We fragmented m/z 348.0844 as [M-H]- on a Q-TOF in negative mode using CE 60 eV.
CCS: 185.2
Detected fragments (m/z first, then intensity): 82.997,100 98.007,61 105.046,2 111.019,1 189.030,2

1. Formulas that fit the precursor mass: C16H19N3O2S2 (-0.6 ppm), C10H25Cl2N5S2 (-3.3 ppm), C12H19ClF3NO5 (+3.7 ppm), C12H25ClFNO3S2 (-9.1 ppm); 99 CHNOPSFCl formulas within 10 ppm
2. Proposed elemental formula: C16H19N3O2S2
3. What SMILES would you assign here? Cc1csc(C(NC(=O)C(C)NC(=O)c2cccs2)C2CC2)n1
